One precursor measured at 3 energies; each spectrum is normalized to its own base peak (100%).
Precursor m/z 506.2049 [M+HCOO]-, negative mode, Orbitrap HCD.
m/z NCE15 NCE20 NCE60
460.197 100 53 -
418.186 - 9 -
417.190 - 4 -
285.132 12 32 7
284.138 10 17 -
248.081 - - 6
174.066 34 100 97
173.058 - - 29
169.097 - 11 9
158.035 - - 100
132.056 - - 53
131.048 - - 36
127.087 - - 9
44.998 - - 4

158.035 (C8H4N3O-) becomes the base peak at high energy, while 460.197 (C25H26N5O4-) holds that role at low energy.
- Which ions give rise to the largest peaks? 460.197 C25H26N5O4-; 158.035 C8H4N3O-; 132.056 C7H6N3-; 131.048 C7H5N3-
- Chemical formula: C25H27N5O4
- What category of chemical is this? Organoheterocyclic compounds > Azoles > Oxadiazoles
- Annotated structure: CC(=O)Nc1ccc(CC(=O)N2CCCC(c3nc(-c4ccc(NC(C)=O)cc4)no3)C2)cc1
- Compound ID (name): N-[4-(5-{1-[2-(4-ACETAMIDOPHENYL)ACETYL]PIPERIDIN-3-YL}-1,2,4-OXADIAZOL-3-YL)PHENYL]ACETAMIDE
